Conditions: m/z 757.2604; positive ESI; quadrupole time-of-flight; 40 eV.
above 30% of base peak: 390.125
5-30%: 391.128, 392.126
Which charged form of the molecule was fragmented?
[2M+Na]+
Based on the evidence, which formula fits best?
C20H21N3O2S
